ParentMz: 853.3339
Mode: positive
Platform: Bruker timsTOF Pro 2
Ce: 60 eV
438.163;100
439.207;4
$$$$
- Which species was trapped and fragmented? [2M+Na]+
- What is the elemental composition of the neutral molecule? C20H20F3N7
- What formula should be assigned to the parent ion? C40H40F6N14Na+
